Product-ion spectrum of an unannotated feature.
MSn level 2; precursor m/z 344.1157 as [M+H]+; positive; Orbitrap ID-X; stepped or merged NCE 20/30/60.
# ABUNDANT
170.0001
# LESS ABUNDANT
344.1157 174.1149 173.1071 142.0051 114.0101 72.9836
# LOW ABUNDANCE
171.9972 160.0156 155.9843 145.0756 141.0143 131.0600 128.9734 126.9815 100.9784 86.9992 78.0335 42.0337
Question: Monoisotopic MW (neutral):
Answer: 343.1088
Question: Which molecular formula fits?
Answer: C18H18ClN3O2
Question: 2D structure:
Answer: COc1ncc(C(=O)N2CCN(C3CC3)c3ccccc32)cc1Cl
